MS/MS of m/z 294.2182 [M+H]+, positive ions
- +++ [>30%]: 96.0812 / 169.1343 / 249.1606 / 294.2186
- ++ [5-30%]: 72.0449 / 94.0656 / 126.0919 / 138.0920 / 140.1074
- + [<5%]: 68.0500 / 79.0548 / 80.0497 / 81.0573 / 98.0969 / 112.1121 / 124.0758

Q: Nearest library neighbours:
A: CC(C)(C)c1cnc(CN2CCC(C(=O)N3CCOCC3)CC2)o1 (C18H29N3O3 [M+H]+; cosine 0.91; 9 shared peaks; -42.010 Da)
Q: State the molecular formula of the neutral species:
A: C16H27N3O2
Q: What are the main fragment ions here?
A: 249.1606 C14H21N2O2+; 169.1343 C9H17N2O+; 96.0812 C6H10N+
Q: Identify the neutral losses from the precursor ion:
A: C2H7N (dimethylamine or ethylamine) to 249.1606
Q: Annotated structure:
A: CN(C)C(=O)C1CCN(Cc2ncc(C(C)(C)C)o2)CC1
Q: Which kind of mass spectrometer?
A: Bruker timsTOF Pro 2
Q: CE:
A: stepped 20/40/60 eV
Q: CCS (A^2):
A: 176.8
